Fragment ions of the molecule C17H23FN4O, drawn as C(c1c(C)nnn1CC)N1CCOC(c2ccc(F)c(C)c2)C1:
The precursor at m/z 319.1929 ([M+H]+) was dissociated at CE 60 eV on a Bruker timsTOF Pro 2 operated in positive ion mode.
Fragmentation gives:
84.0565|35.4 C3H6N3+;91.0549|18.0;96.0564|23.5;103.0548|10.6;109.0458|22.9 C7H6F+;112.0876|15.0 C5H10N3+;115.0550|41.6;117.0704|16.6 C9H9+;123.0611|100.0 C8H8F+;133.0456|7.8 C9H6F+;134.0533|7.0 C9H7F+;135.0546|40.1;136.0683|13.2 C9H9F+;137.0767|16.4 C9H10F+;146.0531|36.1 C10H7F+;148.0566|48.1 C9H7FN+;149.0681|36.5;162.0721|19.9 C10H9FN+;163.0794|15.3 C10H10FN+;178.1031|8.8 C11H13FN+
CCS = 180.9
